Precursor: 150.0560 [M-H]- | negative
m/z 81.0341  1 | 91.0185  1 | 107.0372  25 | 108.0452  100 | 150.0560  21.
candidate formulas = C8H9NO2 (-0.3 ppm)
formula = C8H9NO2
fragments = 108.0452 C6H6NO-; 107.0372 C6H5NO-
np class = Alkaloids / Anthranilic acid alkaloids
smiles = CC(=O)Nc1ccccc1O
name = 2-Acetamidophenol
instrument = Orbitrap ID-X
collision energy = stepped or merged NCE 15/20/60
